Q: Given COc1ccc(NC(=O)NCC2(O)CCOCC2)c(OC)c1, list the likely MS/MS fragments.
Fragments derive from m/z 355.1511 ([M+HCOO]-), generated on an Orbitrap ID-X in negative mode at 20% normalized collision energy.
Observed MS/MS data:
small peaks [0-5%]: 41.998
mid-size peaks [5-30%]: 309.145
big peaks [30-100%]: 44.998 156.066
